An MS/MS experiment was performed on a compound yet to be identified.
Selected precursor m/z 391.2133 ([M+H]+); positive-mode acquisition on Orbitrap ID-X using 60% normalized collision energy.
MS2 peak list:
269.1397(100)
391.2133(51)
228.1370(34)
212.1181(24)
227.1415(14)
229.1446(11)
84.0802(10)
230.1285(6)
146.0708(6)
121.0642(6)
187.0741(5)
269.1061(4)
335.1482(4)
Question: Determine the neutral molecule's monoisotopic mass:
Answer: 390.2056
Question: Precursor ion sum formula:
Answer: C23H27N4O2+
Question: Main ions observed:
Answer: 335.1482 C19H19N4O2+; 269.1397 C15H17N4O+; 229.1446 C13H17N4+; 212.1181 C13H14N3+; 187.0741 C10H9N3O+; 146.0708 C8H8N3+; 121.0642 C8H9O+; 84.0802 C5H10N+
Question: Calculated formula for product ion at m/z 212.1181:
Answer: C13H14N3+
Question: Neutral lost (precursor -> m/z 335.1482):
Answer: C4H8
Question: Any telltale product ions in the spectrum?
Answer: 121.0642 = methoxybenzyl, 84.0802 = tetrahydropyridinium (piperidine type)
Question: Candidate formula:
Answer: C23H26N4O2
Question: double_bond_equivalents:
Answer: 13
Question: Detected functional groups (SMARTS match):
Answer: amide, methoxy, benzene ring, piperidine, pyrimidine
Question: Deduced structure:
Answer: c1cc(NC(=O)CCc2ccc(OC)cc2)cc2c(N3CCCCC3)ncnc12
Question: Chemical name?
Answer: 3-(4-METHOXYPHENYL)-N-[4-(PIPERIDIN-1-YL)QUINAZOLIN-6-YL]PROPANAMIDE
